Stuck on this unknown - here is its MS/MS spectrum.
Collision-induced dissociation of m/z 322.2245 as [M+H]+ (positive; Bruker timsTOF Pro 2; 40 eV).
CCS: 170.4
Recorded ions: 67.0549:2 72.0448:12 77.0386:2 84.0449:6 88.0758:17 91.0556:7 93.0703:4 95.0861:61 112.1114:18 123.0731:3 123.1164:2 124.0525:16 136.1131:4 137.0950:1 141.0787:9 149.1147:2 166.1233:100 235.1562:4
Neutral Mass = 321.2165
Precursor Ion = C16H28N5O2+
Fragments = 166.1233 C10H16NO+, 112.1114 C7H14N+, 95.0861 C7H11+, 88.0758 C4H10NO+, 72.0448 C3H6NO+
Formula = C16H27N5O2
Rdbe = 6
Groups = amide, tertiary amine, morpholine
Smiles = C1COCCN1C1(CNC(=O)CCn2cncn2)CCCCC1
